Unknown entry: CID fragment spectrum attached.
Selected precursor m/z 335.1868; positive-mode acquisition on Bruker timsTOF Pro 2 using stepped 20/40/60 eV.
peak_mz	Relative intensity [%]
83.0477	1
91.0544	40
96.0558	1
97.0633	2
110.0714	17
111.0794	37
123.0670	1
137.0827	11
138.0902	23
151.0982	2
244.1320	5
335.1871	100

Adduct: [M+H]+
Formula: C20H22N4O
Smiles: Cc1nnc2n1CCN(Cc1ccc(OCc3ccccc3)cc1)C2
Name: 7-{[4-(benzyloxy)phenyl]methyl}-3-methyl-5H,6H,7H,8H-[1,2,4]triazolo[4,3-a]pyrazine
